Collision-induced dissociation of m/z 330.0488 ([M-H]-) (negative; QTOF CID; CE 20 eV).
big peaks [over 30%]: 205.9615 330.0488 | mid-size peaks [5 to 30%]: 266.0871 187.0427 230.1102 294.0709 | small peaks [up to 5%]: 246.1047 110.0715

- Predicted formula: C13H15ClFN3O2S
- Compound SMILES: CCc1nnc(CS(=O)(=O)Cc2ccc(F)cc2Cl)n1C
- Which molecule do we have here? 3-{[(2-chloro-4-fluorophenyl)methanesulfonyl]methyl}-5-ethyl-4-methyl-4H-1,2,4-triazole
